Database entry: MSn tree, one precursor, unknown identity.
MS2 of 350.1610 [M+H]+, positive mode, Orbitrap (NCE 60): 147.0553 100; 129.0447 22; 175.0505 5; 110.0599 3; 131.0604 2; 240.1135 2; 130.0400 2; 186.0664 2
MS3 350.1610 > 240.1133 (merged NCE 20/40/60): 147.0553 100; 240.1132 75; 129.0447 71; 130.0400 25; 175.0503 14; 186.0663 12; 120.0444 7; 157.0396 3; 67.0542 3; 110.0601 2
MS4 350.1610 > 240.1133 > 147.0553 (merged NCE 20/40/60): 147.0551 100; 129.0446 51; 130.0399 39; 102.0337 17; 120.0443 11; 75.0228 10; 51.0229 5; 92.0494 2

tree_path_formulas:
C19H20N5O2+ -(C5H6N2O)-> C14H14N3O+ -(C6H7N)-> C8H7N2O+
Q: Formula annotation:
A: C19H19N5O2
Q: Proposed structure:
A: Cc1ccc(OC2CCCN(C(=O)c3cnc4ccccc4n3)C2)nn1
